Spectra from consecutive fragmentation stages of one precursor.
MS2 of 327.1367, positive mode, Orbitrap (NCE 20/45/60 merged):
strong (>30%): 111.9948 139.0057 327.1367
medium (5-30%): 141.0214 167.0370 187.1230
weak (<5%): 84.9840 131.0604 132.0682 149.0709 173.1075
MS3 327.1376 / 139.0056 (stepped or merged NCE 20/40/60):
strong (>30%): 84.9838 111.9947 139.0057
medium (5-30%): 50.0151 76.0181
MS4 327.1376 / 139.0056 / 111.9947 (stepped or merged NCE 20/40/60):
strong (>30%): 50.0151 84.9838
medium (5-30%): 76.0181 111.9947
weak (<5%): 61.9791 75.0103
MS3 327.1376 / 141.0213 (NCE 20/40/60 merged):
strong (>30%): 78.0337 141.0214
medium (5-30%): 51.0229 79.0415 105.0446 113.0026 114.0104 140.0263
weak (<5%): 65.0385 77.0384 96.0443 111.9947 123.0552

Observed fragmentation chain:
C18H20ClN4+, minus C12H16N2 gives C6H4ClN2+, minus CHN gives C5H3ClN+
C18H20ClN4+, minus C12H14N2 gives C6H6ClN2+
1. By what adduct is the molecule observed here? [M+H]+
2. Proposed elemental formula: C18H19ClN4
3. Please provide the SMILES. CC(C)c1nc2ccccc2n1C1CN(c2ccncc2Cl)C1
